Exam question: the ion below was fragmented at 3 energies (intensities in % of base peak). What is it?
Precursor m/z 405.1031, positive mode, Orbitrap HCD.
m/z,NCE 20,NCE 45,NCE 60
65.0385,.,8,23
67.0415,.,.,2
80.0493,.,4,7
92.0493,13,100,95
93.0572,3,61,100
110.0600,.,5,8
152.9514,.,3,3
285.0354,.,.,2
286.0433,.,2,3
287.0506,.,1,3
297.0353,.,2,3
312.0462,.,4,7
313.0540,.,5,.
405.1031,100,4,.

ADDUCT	[M+H]+
FORMULA	C21H14ClFN6
SMILES	N#Cc1cnc2cnc(NCc3cccnc3)cc2c1Nc1ccc(F)c(Cl)c1
NAME	Tpl2 Kinase Inhibitor
